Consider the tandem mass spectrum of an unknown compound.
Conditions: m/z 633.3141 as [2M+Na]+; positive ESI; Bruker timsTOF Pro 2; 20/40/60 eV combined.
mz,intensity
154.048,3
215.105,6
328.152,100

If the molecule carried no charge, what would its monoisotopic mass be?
305.1627
Elemental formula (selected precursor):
C34H46N2NaO8+
Assigned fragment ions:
328.152 C17H23NNaO4+, 154.048 C5H9NNaO3+
Elemental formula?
C17H23NO4
Anyone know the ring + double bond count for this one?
7
Top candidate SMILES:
Cc1ccc(CCCCC(=O)N2CCOCC2C(=O)O)cc1
